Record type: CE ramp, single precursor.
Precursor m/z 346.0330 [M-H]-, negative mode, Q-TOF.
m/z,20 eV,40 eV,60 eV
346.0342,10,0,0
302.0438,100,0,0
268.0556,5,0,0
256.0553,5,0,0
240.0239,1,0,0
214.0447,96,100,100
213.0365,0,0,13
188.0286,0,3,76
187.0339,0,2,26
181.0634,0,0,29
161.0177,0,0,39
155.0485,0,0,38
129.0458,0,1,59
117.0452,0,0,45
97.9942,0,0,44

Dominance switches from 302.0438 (C14H12N3OS2-) to 214.0447 (C11H8N3S-) across the collision energy range.
Formula: C15H13N3O3S2
Smiles: c1cn2cc(-c3ccc(NC(=O)CSCC(=O)O)cc3)nc2s1
Name: 2-({[(4-{imidazo[2,1-b][1,3]thiazol-6-yl}phenyl)carbamoyl]methyl}sulfanyl)acetic acid
